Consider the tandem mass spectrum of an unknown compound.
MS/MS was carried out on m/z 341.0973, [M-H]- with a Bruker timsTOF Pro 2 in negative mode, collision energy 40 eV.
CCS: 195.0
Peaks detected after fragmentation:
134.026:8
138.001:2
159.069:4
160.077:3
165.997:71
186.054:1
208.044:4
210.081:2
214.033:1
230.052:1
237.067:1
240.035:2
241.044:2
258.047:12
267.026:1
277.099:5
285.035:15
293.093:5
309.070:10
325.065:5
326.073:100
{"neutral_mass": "342.1038", "precursor_ion": "C18H17N2O3S-", "neutral_losses": "CH3 (a methyl radical) to 326.073", "formula": "C18H18N2O3S", "rdbe": "11", "groups": "amide, benzene ring", "smiles": "CS(=O)c1cccc(NC(=O)c2cccc(NC(=O)C3CC3)c2)c1"}
